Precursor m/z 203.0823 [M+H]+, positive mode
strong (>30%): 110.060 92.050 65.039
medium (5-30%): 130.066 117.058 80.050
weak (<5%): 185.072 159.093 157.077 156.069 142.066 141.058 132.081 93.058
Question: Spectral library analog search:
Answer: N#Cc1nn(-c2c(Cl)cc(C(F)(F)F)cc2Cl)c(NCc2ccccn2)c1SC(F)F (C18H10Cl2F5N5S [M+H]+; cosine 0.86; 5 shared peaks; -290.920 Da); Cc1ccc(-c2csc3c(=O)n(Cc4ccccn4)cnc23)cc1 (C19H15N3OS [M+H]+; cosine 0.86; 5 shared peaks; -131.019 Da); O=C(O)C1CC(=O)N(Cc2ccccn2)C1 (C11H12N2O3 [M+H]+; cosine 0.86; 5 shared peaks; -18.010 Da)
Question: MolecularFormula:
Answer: C11H10N2O2
Question: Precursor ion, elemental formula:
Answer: C11H11N2O2+
Question: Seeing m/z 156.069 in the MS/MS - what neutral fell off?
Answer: CH3O2
Question: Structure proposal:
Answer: C(=O)(O)c1cccn1Cc1ccccn1
Question: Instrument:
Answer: Orbitrap ID-X
Question: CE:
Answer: NCE 60%
